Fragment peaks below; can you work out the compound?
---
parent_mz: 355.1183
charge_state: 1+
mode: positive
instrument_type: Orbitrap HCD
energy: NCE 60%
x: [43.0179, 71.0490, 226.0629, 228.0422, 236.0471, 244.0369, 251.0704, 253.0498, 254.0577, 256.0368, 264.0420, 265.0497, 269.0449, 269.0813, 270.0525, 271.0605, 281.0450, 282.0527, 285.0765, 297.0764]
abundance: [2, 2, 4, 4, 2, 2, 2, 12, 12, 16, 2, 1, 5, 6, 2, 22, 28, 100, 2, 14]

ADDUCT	[M+H]+
FORMULA	C20H18O6
GROUPS	phenol, methoxy, benzene ring
SMILES	COc1cccc2oc3cc4c(c(O)c3c(=O)c12)C1CCCC(C)(O4)O1
NAME	Chaetoxanthone B
